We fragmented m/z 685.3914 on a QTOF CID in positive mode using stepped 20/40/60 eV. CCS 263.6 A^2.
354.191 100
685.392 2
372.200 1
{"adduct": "[2M+Na]+", "formula": "C17H25N5O2"}
